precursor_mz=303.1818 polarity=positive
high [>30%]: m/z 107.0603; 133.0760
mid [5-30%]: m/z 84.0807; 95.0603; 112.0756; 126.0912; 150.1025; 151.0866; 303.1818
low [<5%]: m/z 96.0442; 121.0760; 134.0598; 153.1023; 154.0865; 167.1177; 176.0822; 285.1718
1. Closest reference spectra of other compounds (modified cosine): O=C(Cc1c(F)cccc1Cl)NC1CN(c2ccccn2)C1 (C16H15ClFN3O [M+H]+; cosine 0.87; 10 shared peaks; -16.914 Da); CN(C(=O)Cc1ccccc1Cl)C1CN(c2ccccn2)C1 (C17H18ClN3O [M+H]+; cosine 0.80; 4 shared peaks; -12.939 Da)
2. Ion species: [M+H]+
3. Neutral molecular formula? C16H22N4O2
4. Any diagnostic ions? 84.0807 = tetrahydropyridinium (piperidine type)
5. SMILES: CC(=O)N1CCC(C(=O)NC2CN(c3ccccn3)C2)CC1
6. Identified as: 1-acetyl-N-[1-(pyridin-2-yl)azetidin-3-yl]piperidine-4-carboxamide
7. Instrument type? Orbitrap ID-X
8. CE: 45% (normalized)
